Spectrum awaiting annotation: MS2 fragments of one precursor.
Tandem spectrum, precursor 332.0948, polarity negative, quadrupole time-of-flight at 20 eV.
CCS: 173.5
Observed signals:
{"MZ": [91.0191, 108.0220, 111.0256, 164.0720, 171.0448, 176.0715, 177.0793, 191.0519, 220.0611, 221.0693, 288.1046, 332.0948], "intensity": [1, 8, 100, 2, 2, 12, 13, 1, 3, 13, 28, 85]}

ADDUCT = [M-H]-
NEUTRAL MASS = 333.1013
PRECURSOR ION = C17H15FNO5-
FRAGMENTS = 288.1046 C16H15FNO3-, 221.0693 C11H11NO4-, 177.0793 C10H11NO2-, 176.0715 C10H10NO2-, 111.0256 C6H4FO-, 108.0220 C6H4O2-
NEUTRAL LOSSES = CO2 (carbon dioxide) to 288.1046
FORMULA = C17H16FNO5
RDBE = 10
GROUPS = carboxylic acid; amide; benzene ring; pyrrolidine; furan; aryl fluoride
SMILES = N1(C(=O)c2ccc(COc3ccc(F)cc3)o2)CCCC1C(=O)O
